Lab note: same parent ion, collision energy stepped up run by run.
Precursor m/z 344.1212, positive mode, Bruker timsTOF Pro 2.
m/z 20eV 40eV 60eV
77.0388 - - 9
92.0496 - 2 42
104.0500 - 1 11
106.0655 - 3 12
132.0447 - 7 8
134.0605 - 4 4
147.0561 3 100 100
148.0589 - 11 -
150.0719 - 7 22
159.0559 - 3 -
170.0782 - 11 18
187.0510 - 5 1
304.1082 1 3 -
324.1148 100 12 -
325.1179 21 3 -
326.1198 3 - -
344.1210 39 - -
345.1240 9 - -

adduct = [M+H]+
formula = C18H15F2N3O2
smiles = CC(F)(F)c1cccc(NC(=O)Cn2ncc(=O)c3ccccc32)c1
